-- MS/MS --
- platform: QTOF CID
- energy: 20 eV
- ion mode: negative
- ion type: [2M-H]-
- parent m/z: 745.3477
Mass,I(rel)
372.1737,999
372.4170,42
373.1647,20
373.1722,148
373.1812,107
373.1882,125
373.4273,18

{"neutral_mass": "373.1790", "formula": "C23H23N3O2", "precursor_ion": "C46H45N6O4-"}
